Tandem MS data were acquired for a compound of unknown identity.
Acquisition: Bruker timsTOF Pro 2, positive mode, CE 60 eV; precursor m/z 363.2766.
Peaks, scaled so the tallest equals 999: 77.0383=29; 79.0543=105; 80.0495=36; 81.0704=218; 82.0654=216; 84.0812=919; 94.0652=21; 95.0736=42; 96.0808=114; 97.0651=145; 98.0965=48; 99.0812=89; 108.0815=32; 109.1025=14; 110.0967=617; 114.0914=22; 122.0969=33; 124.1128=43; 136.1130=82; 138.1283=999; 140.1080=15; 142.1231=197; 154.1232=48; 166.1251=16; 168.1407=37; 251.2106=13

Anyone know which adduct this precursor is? [M+H]+
MolecularFormula: C20H34N4O2
Which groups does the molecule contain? secondary amine, tertiary amine, piperidine
Top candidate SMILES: n1oc(C(NC2CCN(CC3CC3)CC2)C2CCOCC2)nc1C(C)C
